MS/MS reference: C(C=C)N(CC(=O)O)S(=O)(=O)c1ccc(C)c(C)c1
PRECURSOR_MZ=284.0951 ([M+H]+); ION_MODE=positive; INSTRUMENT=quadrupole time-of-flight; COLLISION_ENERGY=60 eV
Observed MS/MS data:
77.039, 100; 105.070, 38; 79.055, 36; 103.054, 28; 103.057, 8; 84.045, 6; 80.063, 5; 102.055, 5; 147.031, 4; 128.066, 4; 116.062, 2
